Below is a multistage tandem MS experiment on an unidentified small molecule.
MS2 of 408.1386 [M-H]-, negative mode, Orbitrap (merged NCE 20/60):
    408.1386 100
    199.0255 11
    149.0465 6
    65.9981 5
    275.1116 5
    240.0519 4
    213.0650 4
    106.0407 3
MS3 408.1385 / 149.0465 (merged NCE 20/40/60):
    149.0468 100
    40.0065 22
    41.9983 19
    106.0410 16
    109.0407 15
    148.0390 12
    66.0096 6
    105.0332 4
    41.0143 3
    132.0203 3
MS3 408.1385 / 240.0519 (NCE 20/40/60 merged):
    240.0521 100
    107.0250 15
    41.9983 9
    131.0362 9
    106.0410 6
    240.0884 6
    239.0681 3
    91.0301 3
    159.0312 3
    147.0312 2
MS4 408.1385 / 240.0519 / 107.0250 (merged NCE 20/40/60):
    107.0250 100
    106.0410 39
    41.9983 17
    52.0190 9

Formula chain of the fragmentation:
C17H17F3N7O2-, minus C6H11F3N2 gives C11H6N5O2-, minus C6H3N3O gives C5H3N2O-
{"formula": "C17H18F3N7O2", "smiles": "Cc1c(C(=O)N2CCN(CC(F)(F)F)CC2)cnn1-c1nn2cccc2c(=O)[nH]1"}
